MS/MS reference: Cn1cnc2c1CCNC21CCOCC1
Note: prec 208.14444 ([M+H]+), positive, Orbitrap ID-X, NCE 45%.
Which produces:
over 30% | 109.07599 [C6H9N2+], 149.10744 [C9H13N2+], 161.10742 [C10H13N2+], 178.13414 [C10H16N3+]
5 to 30% | 95.06034 [C5H7N2+], 108.08076 [C7H10N+], 120.08076 [C8H10N+], 132.08085 [C9H10N+], 133.07608 [C8H9N2+], 134.08396 [C8H10N2+], 135.09174 [C8H11N2+], 146.08392 [C9H10N2+], 147.09176 [C9H11N2+], 148.09962 [C9H12N2+], 150.10284 [C8H12N3+], 163.08681 [C9H11N2O+], 163.12310 [C10H15N2+], 173.10754 [C11H13N2+], 179.11816 [C10H15N2O+], 208.14482 [C11H18N3O+]
